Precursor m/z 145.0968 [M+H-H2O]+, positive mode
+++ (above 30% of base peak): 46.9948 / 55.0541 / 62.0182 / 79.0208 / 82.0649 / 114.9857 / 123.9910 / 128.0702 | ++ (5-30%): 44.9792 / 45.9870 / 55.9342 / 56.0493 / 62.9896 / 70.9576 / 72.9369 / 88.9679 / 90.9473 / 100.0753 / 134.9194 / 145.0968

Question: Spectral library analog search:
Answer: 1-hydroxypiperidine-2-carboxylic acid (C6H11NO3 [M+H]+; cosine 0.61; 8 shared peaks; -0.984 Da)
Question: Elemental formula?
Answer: C6H14N2O3
Question: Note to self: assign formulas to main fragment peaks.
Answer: 128.0702 C6H10NO2+; 82.0649 C5H8N+; 55.0541 C4H7+
Question: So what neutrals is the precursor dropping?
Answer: H3N (ammonia) to 128.0702
Question: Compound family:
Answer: Carboxylic acids and derivatives
Question: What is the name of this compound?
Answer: 5-hydroxylysine
Question: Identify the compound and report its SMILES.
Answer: C(N)C(O)CCC(N)C(=O)O
Question: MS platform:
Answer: Orbitrap ID-X, MSn scans merged into one pseudo-MS2
Question: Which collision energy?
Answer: merged NCE 15/20/40/60
